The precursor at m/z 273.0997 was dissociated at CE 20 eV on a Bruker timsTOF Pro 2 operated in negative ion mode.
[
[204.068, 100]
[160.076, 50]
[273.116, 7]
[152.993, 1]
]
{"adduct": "[M-H]-", "formula": "C13H14N4O3", "fragments": "204.068 C11H10NO3-; 160.076 C10H10NO-", "smiles": "O=C(CCn1cncn1)NCc1cccc(C(=O)O)c1"}
